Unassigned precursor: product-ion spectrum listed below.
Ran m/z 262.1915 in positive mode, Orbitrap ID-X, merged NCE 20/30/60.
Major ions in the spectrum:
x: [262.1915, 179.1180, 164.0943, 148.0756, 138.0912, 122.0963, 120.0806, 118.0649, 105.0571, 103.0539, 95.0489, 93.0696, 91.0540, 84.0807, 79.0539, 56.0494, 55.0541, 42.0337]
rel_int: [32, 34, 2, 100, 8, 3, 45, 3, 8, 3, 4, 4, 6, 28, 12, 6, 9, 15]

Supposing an [M+H]+ ion, M works out to 262.1915 - 1.0073 = 261.1842 Da.
A 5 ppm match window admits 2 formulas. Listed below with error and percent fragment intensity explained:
C15H23N3O +0.4 ppm, 100%
C12H24FN3O2 -4.0 ppm, 20%
Top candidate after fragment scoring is C15H23N3O at +0.4 ppm with RDBE 6.
The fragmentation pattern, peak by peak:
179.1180 C10H15N2O+, loss of C5H9N
148.0756 C9H10NO+, loss of C6H14N2
120.0806 C8H10N+, loss of C7H14N2O
105.0571 C7H7N+, loss of C8H17N2O
84.0807 C5H10N+, loss of C10H14N2O; tetrahydropyridinium (piperidine type)
79.0539 C6H7+, loss of C9H17N3O
56.0494 C3H6N+, loss of C12H18N2O
55.0541 C4H7+, loss of C11H17N3O
42.0337 C2H4N+, loss of C13H20N2O
Product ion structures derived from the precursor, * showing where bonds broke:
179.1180 *N(C)C(=O)c1cccc(N(C)C)c1
148.0756 *C(=O)c1cccc(N(C)C)c1
120.0806 *c1cccc(N(C)C)c1
84.0807 *C1CCNCC1
Candidate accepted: CN(C)c1cccc(C(=O)N(C)C2CCNCC2)c1, C15H23N3O.
